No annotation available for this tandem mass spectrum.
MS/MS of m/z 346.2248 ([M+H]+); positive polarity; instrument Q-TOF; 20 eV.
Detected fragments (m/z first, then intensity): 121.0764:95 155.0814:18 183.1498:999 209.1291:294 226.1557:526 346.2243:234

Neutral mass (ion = [M+H]+): 346.2248 - 1.0073 = 345.2175 Da.
Formula: C18H27N5O2, +3.0 ppm, RDBE 8 (one of 17 candidates at 10 ppm).
Main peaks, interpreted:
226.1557 C11H20N3O2+, loss of C7H8N2
209.1291 C11H17N2O2+, loss of C7H11N3
183.1498 C10H19N2O+, loss of C8H9N3O
121.0764 C7H9N2+, loss of C11H19N3O2
Which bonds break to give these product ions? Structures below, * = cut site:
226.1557 *NC(=O)N1CCCC(C(=O)NCC2CC2)C1
209.1291 *C(=O)N1CCCC(C(=O)NCC2CC2)C1
183.1498 *N1CCCC(C(=O)NCC2CC2)C1
121.0764 *C1CCCc2cn[nH]c21
The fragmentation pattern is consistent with O=C(NCC1CC1)C1CCCN(C(=O)NC2CCCc3cn[nH]c32)C1, formula C18H27N5O2.
